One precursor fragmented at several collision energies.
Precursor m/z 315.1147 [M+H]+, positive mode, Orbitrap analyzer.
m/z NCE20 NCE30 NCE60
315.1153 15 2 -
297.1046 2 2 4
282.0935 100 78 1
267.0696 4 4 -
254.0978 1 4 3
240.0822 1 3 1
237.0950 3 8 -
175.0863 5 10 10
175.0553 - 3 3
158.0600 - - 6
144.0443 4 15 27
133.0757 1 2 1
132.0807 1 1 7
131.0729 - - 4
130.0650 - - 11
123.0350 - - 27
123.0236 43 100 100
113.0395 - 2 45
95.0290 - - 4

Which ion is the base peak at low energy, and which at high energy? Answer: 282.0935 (C17H13FNO2+) and 123.0236 (C7H4FO+), respectively.
{"fragments": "282.0935 C17H13FNO2+, 175.0863 C10H11N2O+, 130.0650 C9H8N+, 123.0236 C7H4FO+", "formula": "C17H15FN2O3", "smiles": "C(=Cc1cc(C=CC(=O)NO)n(C)c1)C(=O)c1cccc(F)c1"}
